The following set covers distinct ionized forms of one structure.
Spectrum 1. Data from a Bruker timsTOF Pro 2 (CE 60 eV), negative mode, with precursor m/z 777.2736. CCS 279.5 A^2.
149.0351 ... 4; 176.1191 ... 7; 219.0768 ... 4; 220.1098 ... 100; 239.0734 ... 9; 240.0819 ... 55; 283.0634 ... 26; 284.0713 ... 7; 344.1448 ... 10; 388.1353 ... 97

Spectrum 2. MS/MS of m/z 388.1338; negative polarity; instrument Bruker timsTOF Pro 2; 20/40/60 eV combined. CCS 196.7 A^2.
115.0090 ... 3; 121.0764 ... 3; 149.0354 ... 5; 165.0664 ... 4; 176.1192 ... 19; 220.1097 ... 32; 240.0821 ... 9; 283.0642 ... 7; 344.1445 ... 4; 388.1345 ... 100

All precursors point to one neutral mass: 389.1404 from 777.2736 as [2M-H]-, 389.1411 from 388.1338 as [M-H]-.
{"formula": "C19H23N3O4S", "fragments": "from the [M-H]- precursor, 344.1445 C18H22N3O2S-; 220.1097 C11H14N3O2-; 176.1192 C10H14N3-; 165.0664 C8H9N2O2-; 149.0354 C7H5N2O2-", "smiles": "Cc1ccccc1CS(=O)(=O)NC1CCN(c2ccc(C(=O)O)cn2)CC1", "name": "6-{4-[(2-methylphenyl)methanesulfonamido]piperidin-1-yl}pyridine-3-carboxylic acid"}
